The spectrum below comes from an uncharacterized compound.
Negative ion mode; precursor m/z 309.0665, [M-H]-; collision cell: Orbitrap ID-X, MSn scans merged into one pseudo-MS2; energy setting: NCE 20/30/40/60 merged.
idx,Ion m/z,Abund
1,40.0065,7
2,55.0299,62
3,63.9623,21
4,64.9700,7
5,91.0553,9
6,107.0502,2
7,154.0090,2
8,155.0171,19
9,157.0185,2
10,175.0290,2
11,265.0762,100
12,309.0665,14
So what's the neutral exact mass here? 310.0736. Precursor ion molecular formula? C12H13N4O4S-. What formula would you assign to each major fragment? 265.0762 C11H13N4O2S-; 155.0171 C7H7O2S-; 91.0553 C7H7-; 64.9700 HO2S-; 63.9623 O2S-. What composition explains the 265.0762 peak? C11H13N4O2S-. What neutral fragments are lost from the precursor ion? CO2 (carbon dioxide) to 265.0762. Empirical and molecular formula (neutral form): C12H14N4O4S. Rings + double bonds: 8. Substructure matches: carboxylic acid, sulfonamide, benzene ring. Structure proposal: OC(=O)c1ccc(S(=O)(=O)NCc2nncn2C)cc1C.
